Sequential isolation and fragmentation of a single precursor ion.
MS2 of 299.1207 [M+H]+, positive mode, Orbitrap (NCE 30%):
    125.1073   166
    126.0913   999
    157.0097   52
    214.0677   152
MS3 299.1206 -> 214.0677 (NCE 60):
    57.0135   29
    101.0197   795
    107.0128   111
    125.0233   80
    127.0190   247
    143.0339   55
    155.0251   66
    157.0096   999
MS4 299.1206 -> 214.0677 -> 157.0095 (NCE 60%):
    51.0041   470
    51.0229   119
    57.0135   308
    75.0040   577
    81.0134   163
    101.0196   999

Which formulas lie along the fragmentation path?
C14H17F2N2O3+ -(C4H7NO)-> C10H10F2NO2+ -(C3H7N)-> C7H3F2O2+
Which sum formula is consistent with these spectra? C14H16F2N2O3
Please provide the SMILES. CC(CN1CCCC1=O)NC(=O)c1c(F)ccc(O)c1F
